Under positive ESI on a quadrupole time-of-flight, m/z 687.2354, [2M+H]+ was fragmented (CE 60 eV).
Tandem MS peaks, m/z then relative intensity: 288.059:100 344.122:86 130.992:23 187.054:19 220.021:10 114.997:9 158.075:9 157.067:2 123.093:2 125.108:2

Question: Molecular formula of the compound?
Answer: C13H21N5O2S2
Question: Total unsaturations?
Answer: 6
Question: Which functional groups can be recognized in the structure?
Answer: sulfonamide; pyrazole
Question: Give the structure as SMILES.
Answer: CC(C)(C)n1cc(S(=O)(=O)Nc2nnc(CC(C)C)s2)cn1
